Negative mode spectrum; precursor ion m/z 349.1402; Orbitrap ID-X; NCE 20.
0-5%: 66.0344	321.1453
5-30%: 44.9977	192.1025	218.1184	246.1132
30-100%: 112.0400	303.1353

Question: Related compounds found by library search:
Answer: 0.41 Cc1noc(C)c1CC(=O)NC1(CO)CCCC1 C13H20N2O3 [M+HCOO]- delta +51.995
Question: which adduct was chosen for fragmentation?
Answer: [M+HCOO]-
Question: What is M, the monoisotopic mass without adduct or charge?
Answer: 304.1423
Question: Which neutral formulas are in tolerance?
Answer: C13H24ClF3O2 (+1.0 ppm), C16H20N2O4 (-1.0 ppm), C11H23F3N2O2S (-4.1 ppm), C13H21FN2O5 (-4.8 ppm), C9H17F5N6 (-4.9 ppm); 17 CHNOPSFCl formulas within 5 ppm
Question: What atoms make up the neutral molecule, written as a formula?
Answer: C16H20N2O4
Question: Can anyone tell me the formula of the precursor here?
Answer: C17H21N2O6-
Question: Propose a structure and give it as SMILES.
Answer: CCCCOc1ccc(NC(=O)N2CC3CC2C(=O)O3)cc1
